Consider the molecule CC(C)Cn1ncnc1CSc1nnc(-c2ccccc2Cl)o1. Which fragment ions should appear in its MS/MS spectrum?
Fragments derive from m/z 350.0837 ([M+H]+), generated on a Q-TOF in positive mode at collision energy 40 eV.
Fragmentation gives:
<moz>70.041 83.049 84.056 114.013 157.019 170.075 181.017 213.081 262.049</moz>
<intensity>3 16 19 100 25 14 3 2 2</intensity>
